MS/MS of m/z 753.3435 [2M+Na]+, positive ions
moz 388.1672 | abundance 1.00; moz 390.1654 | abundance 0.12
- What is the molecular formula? C18H27N3O3S
- Best-matching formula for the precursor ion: C36H54N6NaO6S2+
- Instrument: Bruker timsTOF Pro 2
- CE: 20 eV
- Collision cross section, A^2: 273.1
